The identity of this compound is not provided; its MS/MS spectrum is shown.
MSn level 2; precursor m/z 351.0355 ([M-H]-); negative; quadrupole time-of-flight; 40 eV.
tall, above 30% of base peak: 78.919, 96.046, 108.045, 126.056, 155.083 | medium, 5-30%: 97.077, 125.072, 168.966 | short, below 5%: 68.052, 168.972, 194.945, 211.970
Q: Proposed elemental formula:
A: C15H17BrN2O3
Q: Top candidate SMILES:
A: O=C1COC2(CCN(C(=O)Cc3ccccc3Br)CC2)N1
